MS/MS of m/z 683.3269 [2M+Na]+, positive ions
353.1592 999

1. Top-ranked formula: C17H22N4O3
2. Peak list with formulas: 353.1592 C17H22N4NaO3+
3. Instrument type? Bruker timsTOF Pro 2
4. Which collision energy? 40 eV
5. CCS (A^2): 246.8
